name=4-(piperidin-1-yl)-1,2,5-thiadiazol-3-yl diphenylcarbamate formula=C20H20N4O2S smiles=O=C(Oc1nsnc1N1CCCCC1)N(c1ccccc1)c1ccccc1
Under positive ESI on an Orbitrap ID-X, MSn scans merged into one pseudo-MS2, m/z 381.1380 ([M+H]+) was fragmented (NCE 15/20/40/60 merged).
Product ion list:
* 51.0229: 6
* 65.0384: 13
* 77.0385: 16
* 93.0334: 9
* 95.0490: 7
* 105.0446: 3
* 111.0438: 3
* 139.0541: 6
* 166.0651: 16
* 167.0729: 79
* 168.0807: 100
* 196.0756: 70
* 381.1376: 9
